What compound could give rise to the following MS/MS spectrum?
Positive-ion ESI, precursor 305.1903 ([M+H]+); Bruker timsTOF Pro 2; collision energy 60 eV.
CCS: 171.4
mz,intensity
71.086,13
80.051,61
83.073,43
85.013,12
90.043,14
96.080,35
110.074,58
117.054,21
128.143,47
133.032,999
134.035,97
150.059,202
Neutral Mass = 304.1821
Formula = C14H28N2O3S
Smiles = CCN(CC(=O)NCC1CCS(=O)(=O)C1)C(C)C(C)C
